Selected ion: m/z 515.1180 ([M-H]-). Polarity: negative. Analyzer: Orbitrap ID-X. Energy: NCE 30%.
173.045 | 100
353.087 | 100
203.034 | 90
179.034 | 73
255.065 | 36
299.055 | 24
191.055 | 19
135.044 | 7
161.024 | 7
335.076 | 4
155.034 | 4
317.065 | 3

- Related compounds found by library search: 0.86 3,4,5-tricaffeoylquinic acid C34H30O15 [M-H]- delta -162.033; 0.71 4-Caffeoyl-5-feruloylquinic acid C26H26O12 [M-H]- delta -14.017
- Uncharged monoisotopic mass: 516.1268
- Formulas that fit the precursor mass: C20H24F4O11 (-0.4 ppm), C18H29O15P (+1.7 ppm), C17H31ClF2O11S (+1.8 ppm), C25H24O12 (-2.9 ppm), C27H22Cl2N6O (+4.0 ppm); 284 CHNOPSFCl formulas within 5 ppm
- What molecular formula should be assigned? C25H24O12
- Annotated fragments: 353.087 C16H17O9-; 299.055 C16H11O6-; 255.065 C15H11O4-; 203.034 C11H7O4-; 191.055 C7H11O6-; 179.034 C9H7O4-; 173.045 C7H9O5-; 135.044 C8H7O2-
- Class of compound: Organic oxygen compounds / Organooxygen compounds
- Identify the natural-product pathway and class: Shikimates and Phenylpropanoids; Phenylpropanoids (C6-C3); Cinnamic acids and derivatives
- Connectivity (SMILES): O=C(C=Cc1ccc(O)c(O)c1)OC1C(O)CC(OC(=O)C=Cc2ccc(O)c(O)c2)(C(=O)O)CC1O
- Name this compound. 1,4-Dicaffeoylquinic acid
- Organisms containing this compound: Echinacea angustifolia, Echinacea purpurea, Echinacea pallida and others
